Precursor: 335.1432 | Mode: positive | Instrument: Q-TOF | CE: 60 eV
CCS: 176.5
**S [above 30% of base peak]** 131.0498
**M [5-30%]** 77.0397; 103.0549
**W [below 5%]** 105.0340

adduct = [M+H]+
candidate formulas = C17H22N2O3S (+2.4 ppm), C22H19FO2 (-2.9 ppm), C13H22N2O8 (-5.1 ppm); 63 CHNOPSFCl formulas within 10 ppm
formula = C17H22N2O3S
precursor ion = C17H23N2O3S+
smiles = O=S(=O)(C1CC1)N1CCCN(Cc2cc3ccccc3o2)CC1
